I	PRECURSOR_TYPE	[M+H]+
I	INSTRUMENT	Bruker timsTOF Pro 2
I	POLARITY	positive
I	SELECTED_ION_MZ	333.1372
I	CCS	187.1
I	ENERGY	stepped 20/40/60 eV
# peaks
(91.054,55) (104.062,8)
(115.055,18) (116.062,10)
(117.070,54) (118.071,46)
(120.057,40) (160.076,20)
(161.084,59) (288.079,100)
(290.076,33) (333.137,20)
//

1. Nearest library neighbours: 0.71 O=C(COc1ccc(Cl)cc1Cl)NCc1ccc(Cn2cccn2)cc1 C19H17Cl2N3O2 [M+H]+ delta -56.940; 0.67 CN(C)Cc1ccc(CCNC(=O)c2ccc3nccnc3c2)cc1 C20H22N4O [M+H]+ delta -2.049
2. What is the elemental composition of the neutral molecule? C18H21ClN2O2
3. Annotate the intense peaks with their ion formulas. 288.079 C16H15ClNO2+, 160.076 C10H10NO+, 117.070 C9H9+, 116.062 C9H8+, 115.055 C9H7+, 104.062 C8H8+, 91.054 C7H7+
4. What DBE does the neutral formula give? 9
5. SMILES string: CN(C)Cc1ccc(CNC(=O)COc2ccccc2Cl)cc1
